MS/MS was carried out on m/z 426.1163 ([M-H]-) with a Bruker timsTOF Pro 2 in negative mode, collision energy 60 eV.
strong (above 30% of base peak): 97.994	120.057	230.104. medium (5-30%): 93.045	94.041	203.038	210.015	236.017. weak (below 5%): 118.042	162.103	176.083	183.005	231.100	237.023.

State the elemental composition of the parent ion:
C21H21ClN5OS-
Identify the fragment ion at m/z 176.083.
C9H10N3O-
State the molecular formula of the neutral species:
C21H22ClN5OS
Connectivity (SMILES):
Cc1ccc(Cc2cnc(NC(=O)C3CCCN(c4cnccn4)C3)s2)cc1Cl
